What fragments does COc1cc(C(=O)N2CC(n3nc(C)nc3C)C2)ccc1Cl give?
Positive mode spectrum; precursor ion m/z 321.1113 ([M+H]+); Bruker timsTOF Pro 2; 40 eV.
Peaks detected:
mz,Abund
169.0059,100.0
141.0107,16.8
168.0216,4.0
125.9876,3.9
111.0002,3.6
77.0395,2.9
124.0880,2.7
